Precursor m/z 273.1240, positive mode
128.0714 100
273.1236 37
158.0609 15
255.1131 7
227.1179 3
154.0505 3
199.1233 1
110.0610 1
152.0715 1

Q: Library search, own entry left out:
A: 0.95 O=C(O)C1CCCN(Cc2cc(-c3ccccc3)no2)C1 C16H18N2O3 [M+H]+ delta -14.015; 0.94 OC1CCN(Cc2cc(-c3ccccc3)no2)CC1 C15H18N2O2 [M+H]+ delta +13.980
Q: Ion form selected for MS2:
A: [M+H]+
Q: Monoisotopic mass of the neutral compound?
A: 272.1161
Q: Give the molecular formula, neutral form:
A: C15H16N2O3
Q: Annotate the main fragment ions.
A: 255.1131 C15H15N2O2+, 227.1179 C14H15N2O+, 158.0609 C10H8NO+, 128.0714 C6H10NO2+
Q: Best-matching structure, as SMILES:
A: O=C(O)C1CCN(Cc2cc(-c3ccccc3)no2)C1
Q: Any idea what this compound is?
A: 1-[(3-phenyl-1,2-oxazol-5-yl)methyl]pyrrolidine-3-carboxylic acid
Q: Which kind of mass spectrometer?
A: Bruker timsTOF Pro 2
Q: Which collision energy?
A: 20 eV
Q: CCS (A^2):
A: 169.3
